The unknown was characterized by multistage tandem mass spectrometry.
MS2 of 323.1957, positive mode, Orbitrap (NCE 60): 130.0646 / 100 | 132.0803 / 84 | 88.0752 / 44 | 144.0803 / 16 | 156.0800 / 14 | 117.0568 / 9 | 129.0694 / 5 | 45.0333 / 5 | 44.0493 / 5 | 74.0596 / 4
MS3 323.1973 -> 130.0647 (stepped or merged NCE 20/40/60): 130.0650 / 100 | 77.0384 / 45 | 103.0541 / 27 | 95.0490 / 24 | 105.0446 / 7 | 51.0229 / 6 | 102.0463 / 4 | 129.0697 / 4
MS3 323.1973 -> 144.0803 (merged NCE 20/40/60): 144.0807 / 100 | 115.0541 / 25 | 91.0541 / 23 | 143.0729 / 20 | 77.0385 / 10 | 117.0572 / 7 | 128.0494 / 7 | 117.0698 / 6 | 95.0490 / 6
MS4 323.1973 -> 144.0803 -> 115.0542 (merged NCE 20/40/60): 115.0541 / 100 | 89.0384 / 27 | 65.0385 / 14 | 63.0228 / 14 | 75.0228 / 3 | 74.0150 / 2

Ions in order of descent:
C17H27N2O4+ -(C8H19NO4)-> C9H8N+
C17H27N2O4+ -(C7H17NO4)-> C10H10N+ -(CH3N)-> C9H7+
- PRECURSOR_TYPE: [M+H]+
- From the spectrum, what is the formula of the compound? C17H26N2O4
- Structure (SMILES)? COCC(O)CN(CCO)CC(O)Cn1ccc2ccccc21
- Give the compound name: 1-[(2-HYDROXY-3-METHOXYPROPYL)(2-HYDROXYETHYL)AMINO]-3-(1H-INDOL-1-YL)PROPAN-2-OL
